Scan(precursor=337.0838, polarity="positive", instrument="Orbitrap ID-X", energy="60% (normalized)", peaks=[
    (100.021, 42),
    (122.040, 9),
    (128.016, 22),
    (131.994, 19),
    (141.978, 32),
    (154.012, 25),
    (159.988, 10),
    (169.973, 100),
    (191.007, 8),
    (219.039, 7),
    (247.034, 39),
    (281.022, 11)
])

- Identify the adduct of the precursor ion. [M+H]+
- MolecularFormula: C16H17FN2OS2
- Structure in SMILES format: c1(=O)c2c(nc(SC(C)CC)n1-c1ccc(F)cc1)CCS2
